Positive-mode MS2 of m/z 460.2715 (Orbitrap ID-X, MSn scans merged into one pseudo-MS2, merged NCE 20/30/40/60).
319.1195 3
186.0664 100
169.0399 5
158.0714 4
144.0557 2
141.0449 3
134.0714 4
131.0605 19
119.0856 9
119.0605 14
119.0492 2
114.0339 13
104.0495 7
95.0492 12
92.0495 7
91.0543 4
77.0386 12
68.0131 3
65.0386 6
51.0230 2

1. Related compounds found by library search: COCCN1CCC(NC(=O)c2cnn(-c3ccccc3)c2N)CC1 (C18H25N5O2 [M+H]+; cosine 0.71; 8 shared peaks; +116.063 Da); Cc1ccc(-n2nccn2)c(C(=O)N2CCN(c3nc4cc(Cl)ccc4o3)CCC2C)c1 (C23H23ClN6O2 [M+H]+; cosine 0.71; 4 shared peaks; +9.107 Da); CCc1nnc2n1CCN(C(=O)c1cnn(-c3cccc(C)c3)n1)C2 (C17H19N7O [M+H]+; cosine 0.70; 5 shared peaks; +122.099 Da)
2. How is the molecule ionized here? [M+H]+
3. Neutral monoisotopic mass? 459.2634
4. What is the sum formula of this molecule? C27H33N5O2
5. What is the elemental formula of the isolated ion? C27H34N5O2+
6. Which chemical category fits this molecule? Organoheterocyclic compounds > Azoles > Pyrazoles
7. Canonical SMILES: Nc1c(C(=O)NCc2ccc(C(=O)NCCCC3CCCCC3)cc2)cnn1-c1ccccc1
